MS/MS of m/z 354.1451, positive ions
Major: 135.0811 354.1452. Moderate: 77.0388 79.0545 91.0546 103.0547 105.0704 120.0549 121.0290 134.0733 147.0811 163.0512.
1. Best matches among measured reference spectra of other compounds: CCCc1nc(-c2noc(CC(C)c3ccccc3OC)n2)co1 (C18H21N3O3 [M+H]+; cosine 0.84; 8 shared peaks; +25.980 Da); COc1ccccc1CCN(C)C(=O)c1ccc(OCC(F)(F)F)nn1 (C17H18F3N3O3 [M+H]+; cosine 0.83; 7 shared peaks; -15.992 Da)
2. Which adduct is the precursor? [M+H]+
3. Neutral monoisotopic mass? 353.1376
4. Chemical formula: C19H19N3O4
5. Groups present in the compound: amide; methoxy; benzene ring
6. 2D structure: COc1ccc(CCNC(=O)COc2ccc(-c3nnco3)cc2)cc1
7. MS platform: Bruker timsTOF Pro 2
8. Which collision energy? stepped 20/40/60 eV
9. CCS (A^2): 172.0
